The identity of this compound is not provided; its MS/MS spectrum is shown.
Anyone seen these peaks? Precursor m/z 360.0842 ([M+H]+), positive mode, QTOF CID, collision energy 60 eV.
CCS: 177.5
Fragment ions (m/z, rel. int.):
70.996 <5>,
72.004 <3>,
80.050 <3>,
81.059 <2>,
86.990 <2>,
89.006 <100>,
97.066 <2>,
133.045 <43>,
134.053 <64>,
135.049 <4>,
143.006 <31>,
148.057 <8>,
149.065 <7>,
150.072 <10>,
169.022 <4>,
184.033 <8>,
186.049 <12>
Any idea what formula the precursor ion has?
C16H20ClFNO3S+
Loss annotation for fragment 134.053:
C7H13ClNO3S
Elemental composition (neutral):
C16H19ClFNO3S
2D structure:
CC(C)(C(=O)NC1CC1c1c(F)cccc1Cl)S(=O)(=O)C1CC1
